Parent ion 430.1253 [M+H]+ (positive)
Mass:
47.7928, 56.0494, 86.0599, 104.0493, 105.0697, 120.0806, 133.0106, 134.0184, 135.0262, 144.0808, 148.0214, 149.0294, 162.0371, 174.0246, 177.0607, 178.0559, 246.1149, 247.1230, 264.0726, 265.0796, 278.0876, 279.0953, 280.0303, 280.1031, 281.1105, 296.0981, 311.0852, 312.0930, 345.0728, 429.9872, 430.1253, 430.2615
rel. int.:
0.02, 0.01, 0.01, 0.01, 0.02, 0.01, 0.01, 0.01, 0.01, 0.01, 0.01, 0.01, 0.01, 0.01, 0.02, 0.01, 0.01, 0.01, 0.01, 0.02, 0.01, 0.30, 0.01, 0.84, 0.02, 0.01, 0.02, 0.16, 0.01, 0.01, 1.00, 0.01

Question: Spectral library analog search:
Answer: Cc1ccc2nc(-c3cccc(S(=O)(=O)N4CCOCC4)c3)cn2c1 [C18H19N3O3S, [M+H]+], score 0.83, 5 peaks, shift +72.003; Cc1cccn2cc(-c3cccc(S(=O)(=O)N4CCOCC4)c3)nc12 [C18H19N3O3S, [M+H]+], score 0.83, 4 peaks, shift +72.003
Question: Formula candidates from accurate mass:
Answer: C21H23N3O3S2 (-0.1 ppm), C20H19N3O8 (+1.9 ppm), C15H26Cl2FN5O2S (+2.8 ppm), C24H14F3N5 (-4.9 ppm); 111 CHNOPSFCl formulas within 5 ppm
Question: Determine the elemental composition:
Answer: C21H23N3O3S2
Question: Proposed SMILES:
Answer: Cc1ccc(Nc2nc(-c3ccc(S(=O)(=O)N4CCOCC4)cc3)cs2)cc1C
Question: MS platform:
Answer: Orbitrap ID-X
Question: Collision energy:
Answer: stepped or merged NCE 20/60
